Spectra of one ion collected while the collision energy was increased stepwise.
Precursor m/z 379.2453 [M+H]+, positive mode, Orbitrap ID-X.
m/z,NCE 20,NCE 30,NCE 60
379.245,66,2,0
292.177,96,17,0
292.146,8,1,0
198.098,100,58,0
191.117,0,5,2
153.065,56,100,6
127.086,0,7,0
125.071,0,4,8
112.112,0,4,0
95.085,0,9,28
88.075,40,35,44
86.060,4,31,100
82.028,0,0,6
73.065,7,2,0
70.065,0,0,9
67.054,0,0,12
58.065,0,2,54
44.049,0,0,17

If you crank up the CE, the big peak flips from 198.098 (C7H12N5O2+) to 86.060 (C4H8NO+).
1. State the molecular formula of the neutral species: C18H30N6O3
2. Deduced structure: CN(C)C(=O)Cn1cc(C(=O)NCC2(N3CCOCC3)CCCCC2)nn1
